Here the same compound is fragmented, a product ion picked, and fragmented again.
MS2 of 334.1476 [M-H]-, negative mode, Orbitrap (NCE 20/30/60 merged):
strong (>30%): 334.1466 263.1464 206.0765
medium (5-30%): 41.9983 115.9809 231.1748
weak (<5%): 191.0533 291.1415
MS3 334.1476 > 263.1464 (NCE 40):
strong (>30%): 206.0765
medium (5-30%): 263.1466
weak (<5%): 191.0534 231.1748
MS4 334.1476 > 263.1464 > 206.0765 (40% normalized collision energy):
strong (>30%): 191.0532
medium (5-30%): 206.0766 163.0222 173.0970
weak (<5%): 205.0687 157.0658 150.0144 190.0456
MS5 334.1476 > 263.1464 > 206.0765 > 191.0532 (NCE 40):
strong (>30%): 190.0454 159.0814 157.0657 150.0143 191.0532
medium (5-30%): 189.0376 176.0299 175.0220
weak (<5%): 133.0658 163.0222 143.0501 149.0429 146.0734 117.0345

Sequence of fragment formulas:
C18H24NO3S- -(C2HNO2)-> C16H23OS- -(C4H9)-> C12H14OS- -(CH3)-> C11H11OS-
Formula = C18H25NO3S
Class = Benzenoids > Benzene and substituted derivatives > Phenylpropanes
Smiles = O=C1NC(=O)SC1Cc1cc(C(C)(C)C)c(O)c(C(C)(C)C)c1
